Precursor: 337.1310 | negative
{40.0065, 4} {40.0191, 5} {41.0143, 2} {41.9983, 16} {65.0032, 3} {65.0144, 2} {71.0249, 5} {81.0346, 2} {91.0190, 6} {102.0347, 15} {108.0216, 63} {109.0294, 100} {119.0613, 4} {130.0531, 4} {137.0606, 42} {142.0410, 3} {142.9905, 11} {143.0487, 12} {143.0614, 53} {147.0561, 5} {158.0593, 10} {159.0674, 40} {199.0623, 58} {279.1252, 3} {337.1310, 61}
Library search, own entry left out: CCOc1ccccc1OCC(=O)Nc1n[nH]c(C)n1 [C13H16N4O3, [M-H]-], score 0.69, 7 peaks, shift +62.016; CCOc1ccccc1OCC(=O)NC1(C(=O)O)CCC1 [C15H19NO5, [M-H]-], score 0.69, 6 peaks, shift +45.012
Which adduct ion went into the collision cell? [M-H]-
Formula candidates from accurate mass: C18H18N4O3 (+1.1 ppm), C10H22N6O5S (+3.1 ppm), C14H22F3N2O2P (+3.5 ppm); 27 CHNOPSFCl formulas within 5 ppm
What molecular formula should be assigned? C18H18N4O3
Which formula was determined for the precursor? C18H17N4O3-
Note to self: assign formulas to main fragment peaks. 199.0623 C10H7N4O-; 143.0614 C9H7N2-; 137.0606 C8H9O2-; 109.0294 C6H5O2-; 108.0216 C6H4O2-
Key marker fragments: 41.9983 = cyanate
Candidate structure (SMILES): CCOc1ccccc1OCC(=O)NN=C1N=C(N)c2ccccc21
Instrument: Orbitrap ID-X, MSn scans merged into one pseudo-MS2
Which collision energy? NCE 20/30/40/60 merged
